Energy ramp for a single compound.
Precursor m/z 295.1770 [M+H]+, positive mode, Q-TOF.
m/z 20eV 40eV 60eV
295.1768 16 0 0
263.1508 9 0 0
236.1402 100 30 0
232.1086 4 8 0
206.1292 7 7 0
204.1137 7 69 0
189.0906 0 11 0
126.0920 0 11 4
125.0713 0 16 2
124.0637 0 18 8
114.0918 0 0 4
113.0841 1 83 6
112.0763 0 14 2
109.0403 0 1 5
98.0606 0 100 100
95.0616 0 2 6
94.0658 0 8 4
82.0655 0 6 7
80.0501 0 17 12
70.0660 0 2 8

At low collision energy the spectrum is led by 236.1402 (C12H18N3O2+); at high energy, 98.0606 (C5H8NO+) takes over.
Question: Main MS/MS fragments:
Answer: 236.1402 C12H18N3O2+, 204.1137 C11H14N3O+, 126.0920 C7H12NO+, 125.0713 C6H9N2O+, 124.0637 C6H8N2O+, 112.0763 C6H10NO+, 98.0606 C5H8NO+, 80.0501 C5H6N+
Question: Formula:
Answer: C14H22N4O3
Question: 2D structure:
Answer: CNC(=O)C1(COC)CCCN1Cc1ccnc(OC)n1
